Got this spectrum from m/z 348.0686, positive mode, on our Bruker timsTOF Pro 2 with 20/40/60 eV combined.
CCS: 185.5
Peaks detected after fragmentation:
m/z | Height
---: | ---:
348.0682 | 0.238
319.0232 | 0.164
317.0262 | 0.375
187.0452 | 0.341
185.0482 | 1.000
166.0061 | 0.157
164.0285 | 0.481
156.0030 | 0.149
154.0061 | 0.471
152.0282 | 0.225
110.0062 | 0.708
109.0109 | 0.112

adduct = [M+H]+
formula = C15H14ClN5OS
smiles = CNC(=O)c1ccc(NCc2nc(-c3cccs3)n[nH]2)cc1Cl
